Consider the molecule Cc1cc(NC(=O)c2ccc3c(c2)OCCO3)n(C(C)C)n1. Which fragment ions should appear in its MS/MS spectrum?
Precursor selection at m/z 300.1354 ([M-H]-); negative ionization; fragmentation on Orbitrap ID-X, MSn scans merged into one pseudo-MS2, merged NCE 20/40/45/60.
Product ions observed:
300.135(100%) C16H18N3O3-;
258.088(94%) C13H12N3O3-;
272.104(52%) C14H14N3O3-;
122.036(34%) C5H4N3O-;
230.057(26%) C11H8N3O3-;
105.022(20%) C6H3NO-;
229.049(17%) C11H7N3O3-;
107.014(11%) C6H3O2-;
158.072(11%);
79.019(9%) C5H3O-;
132.057(8%) C7H6N3-;
81.046(7%) C4H5N2-
